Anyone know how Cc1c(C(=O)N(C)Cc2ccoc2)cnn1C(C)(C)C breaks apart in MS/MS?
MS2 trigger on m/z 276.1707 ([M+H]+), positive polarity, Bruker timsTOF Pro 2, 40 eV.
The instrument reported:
81.0338: 938 "C5H5O+", 84.0809: 49 "C5H10N+", 109.0400: 1000 "C5H5N2O+", 112.0761: 111 "C6H10NO+", 122.0718: 34 "C6H8N3+"
CCS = 166.7
